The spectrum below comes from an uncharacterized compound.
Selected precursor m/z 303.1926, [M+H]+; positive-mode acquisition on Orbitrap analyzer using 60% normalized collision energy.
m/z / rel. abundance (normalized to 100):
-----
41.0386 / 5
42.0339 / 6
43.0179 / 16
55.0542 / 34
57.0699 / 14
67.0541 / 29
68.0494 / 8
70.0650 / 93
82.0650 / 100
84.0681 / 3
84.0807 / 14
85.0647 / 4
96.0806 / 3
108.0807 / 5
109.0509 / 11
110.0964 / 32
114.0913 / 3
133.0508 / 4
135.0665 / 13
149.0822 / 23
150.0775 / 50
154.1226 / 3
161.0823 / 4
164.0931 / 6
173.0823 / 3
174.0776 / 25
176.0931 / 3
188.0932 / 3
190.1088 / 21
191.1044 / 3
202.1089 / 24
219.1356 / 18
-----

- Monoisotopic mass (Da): 302.1855
- Elemental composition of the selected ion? C15H23N6O+
- Fragment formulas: 150.0775 C6H8N5+; 82.0650 C5H8N+; 70.0650 C4H8N+
- Which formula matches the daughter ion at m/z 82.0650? C5H8N+
- What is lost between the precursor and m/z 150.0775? C9H15NO
- Do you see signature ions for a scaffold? 70.0650 = pyrrolinium (proline/pyrrolidine immonium)
- Neutral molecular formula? C15H22N6O
- Degree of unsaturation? 8
- What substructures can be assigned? tertiary amine; pyrrolidine
- Write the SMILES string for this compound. Cc1nnc2c(NC3CCN(C4CCOCC4)C3)nccn12
- Identified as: N-{3-methyl-[1,2,4]triazolo[4,3-a]pyrazin-8-yl}-1-(oxan-4-yl)pyrrolidin-3-amine
